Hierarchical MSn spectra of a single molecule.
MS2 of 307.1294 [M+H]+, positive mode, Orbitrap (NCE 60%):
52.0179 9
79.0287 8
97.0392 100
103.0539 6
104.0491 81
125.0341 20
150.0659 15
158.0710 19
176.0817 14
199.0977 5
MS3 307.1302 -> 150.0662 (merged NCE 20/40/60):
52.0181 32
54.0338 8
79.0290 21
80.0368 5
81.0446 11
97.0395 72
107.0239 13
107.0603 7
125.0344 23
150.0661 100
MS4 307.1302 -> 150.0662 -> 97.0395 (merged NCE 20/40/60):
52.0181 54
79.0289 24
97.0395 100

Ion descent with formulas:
C16H15N6O+ -(C9H7N3)-> C7H8N3O+ -(C3H3N)-> C4H5N2O+
formula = C16H14N6O
smiles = O=C(c1cnccn1)N1CCn2c(nnc2-c2ccccc2)C1
name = [3-PHENYL-5,6-DIHYDRO[1,2,4]TRIAZOLO[4,3-A]PYRAZIN-7(8H)-YL](2-PYRAZINYL)METHANONE
